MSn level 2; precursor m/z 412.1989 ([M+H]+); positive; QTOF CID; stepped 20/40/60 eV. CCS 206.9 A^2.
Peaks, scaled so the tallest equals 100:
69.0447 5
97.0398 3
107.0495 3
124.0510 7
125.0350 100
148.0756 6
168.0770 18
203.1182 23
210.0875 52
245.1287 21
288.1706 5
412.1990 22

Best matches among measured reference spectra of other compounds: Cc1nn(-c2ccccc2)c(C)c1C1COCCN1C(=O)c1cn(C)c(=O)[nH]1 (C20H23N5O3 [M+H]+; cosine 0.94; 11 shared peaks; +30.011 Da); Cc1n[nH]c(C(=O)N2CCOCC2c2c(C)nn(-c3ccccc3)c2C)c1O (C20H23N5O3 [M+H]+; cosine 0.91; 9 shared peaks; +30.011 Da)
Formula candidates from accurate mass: C10H28ClF2N9O4 (-1.1 ppm), C21H25N5O4 (+2.4 ppm), C23H29ClF3N (-5.9 ppm), C15H30ClN5O6 (+7.7 ppm); 93 CHNOPSFCl formulas within 10 ppm
Based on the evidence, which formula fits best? C21H25N5O4
MS2 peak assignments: 245.1287 C14H17N2O2+; 210.0875 C9H12N3O3+; 203.1182 C12H15N2O+; 168.0770 C7H10N3O2+; 125.0350 C5H5N2O2+
Structure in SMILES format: COc1cccc(-n2nc(C)c(C3COCCN3C(=O)c3cn(C)c(=O)[nH]3)c2C)c1
